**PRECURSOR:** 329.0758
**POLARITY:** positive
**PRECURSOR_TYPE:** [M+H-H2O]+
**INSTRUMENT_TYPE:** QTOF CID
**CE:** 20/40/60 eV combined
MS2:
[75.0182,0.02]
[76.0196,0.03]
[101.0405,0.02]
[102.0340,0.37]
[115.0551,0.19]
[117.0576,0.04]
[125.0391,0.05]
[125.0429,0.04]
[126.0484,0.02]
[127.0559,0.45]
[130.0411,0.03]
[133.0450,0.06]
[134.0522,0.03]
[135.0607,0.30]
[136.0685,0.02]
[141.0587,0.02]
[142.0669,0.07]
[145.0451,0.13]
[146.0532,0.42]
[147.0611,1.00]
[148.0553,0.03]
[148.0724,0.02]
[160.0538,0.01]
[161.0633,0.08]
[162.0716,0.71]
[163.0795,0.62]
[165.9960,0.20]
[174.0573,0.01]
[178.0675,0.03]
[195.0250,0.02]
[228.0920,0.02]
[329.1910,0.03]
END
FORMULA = C17H15FN2O3S
NAME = 4-{[2-(4-fluorophenyl)-4-hydroxypyrrolidin-1-yl]sulfonyl}benzonitrile
SMILES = Fc1ccc(C2CC(O)CN2S(=O)(=O)c2ccc(C#N)cc2)cc1
